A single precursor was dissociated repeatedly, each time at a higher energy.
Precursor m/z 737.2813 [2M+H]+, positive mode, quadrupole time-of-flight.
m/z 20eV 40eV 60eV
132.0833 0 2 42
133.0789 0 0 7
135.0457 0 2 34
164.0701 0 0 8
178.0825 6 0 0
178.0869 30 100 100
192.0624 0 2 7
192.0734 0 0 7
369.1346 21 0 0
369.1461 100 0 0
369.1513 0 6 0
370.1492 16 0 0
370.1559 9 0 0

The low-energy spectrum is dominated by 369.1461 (C20H21N2O5+), the high-energy spectrum by 178.0869 (C10H12NO2+).
1. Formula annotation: C20H20N2O5
2. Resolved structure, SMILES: COc1cccc(C(=O)NCC(=O)N2CCc3ccccc3C2C(=O)O)c1
